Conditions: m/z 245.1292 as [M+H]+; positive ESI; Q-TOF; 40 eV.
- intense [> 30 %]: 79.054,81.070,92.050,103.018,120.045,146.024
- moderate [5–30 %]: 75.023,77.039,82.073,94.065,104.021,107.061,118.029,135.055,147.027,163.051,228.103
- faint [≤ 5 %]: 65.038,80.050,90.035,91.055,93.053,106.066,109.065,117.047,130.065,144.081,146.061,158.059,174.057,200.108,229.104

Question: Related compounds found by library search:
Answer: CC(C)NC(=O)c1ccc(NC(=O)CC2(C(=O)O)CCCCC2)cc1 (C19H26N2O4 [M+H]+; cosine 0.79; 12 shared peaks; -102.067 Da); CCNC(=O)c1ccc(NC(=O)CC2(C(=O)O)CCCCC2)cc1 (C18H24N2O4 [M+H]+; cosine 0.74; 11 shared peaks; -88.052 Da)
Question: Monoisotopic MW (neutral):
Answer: 244.1212
Question: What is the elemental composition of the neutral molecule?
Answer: C14H16N2O2
Question: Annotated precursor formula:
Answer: C14H17N2O2+
Question: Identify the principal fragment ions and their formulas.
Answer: 146.024 C8H4NO2+; 120.045 C7H6NO+; 103.018 C7H3O+; 92.050 C6H6N+; 81.070 C6H9+
Question: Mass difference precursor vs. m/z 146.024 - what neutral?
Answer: C6H13N
Question: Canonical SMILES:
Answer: NC(=O)c1cccc(NC(=O)C2CC=CCC2)c1
Question: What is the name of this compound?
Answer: 3-(cyclohex-3-ene-1-amido)benzamide
